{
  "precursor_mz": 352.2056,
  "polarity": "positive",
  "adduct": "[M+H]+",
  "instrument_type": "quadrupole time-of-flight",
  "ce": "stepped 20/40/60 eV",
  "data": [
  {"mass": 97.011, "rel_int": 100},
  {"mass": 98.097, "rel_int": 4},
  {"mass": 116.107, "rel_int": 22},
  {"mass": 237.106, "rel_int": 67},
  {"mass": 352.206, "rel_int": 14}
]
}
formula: C18H29N3O2S
smiles: CC(O)C1CCN(C(=O)NCC2CCN(Cc3cccs3)CC2)C1
